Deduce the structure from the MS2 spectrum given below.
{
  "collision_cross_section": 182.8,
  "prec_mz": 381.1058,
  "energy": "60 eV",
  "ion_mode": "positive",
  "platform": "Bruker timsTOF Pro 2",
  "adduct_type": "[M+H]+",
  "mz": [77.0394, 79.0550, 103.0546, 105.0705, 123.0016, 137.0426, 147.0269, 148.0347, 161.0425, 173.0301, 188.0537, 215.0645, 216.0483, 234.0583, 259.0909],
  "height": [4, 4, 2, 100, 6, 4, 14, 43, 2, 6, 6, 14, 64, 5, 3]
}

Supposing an [M+H]+ ion, M works out to 381.1058 - 1.0073 = 380.0985 Da.
Taking C16H20N4O3S2 from the 166 candidates at 10 ppm (+2.2 ppm error, RDBE 9).
Taking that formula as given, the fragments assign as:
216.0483 C12H10NOS+, loss of C4H11N3O2S
215.0645 C12H11N2S+, loss of C4H10N2O3S
188.0537 C11H10NS+, loss of C5H11N3O3S
123.0016 C5H3N2S+, loss of C11H18N2O3S
105.0705 C8H9+, loss of C8H12N4O3S2
79.0550 C6H7+, loss of C10H14N4O3S2
77.0394 C6H5+, loss of C10H16N4O3S2; phenyl
On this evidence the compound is 4-{2-[(4-methylphenyl)methyl]-1,3-thiazole-4-carbonyl}piperazine-1-sulfonamide (C16H20N4O3S2), SMILES Cc1ccc(Cc2nc(C(=O)N3CCN(S(N)(=O)=O)CC3)cs2)cc1.
